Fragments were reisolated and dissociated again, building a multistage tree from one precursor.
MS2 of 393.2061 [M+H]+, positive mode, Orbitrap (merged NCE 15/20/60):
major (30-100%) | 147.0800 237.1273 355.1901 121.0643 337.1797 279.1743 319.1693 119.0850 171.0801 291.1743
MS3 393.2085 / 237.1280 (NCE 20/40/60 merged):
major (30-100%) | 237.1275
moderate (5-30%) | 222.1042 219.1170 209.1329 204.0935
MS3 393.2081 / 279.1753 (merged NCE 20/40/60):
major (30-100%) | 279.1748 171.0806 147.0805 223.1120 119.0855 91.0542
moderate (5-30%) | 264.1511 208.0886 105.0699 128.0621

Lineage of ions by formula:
C22H30FO5+, minus C8H12O3 gives C14H18FO2+
C22H30FO5+, minus C5H6O3 gives C17H24FO2+
Formula	C22H29FO5
Smiles	C(=O)(CO)C1(O)C(C)CC2C3CCC4=CC(=O)C=CC4(C)C3(F)C(O)CC21C
